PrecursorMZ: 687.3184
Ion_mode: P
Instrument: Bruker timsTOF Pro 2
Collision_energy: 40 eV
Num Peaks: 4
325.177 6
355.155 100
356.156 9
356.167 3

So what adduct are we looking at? [2M+Na]+. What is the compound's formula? C17H21FN4O2. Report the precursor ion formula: C34H42F2N8NaO4+. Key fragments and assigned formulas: 355.155 C17H21FN4NaO2+. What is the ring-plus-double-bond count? 9.
